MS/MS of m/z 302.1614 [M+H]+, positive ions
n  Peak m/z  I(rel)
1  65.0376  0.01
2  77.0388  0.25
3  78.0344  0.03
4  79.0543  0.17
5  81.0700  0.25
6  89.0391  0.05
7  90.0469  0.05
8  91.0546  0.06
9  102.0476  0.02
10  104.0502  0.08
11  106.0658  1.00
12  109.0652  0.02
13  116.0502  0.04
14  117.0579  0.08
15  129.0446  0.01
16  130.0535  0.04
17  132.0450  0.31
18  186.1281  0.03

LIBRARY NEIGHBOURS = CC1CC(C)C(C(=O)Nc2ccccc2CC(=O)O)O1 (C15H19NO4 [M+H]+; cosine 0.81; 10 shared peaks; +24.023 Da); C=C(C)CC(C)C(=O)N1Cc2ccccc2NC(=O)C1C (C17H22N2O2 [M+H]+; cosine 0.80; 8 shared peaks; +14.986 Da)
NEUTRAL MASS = 301.1539
FORMULA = C15H19N5O2
FRAGMENTS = 132.0450 C8H6NO+, 117.0579 C8H7N+, 106.0658 C7H8N+, 104.0502 C7H6N+, 91.0546 C7H7+, 81.0700 C6H9+, 79.0543 C6H7+, 77.0388 C6H5+
GROUPS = amide; alcohol; benzene ring
SMILES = O=C(Nc1ccc(Cc2nnn[nH]2)cc1)C1(O)CCCCC1
INSTRUMENT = Bruker timsTOF Pro 2
COLLISION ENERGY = 60 eV
CCS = 179.0
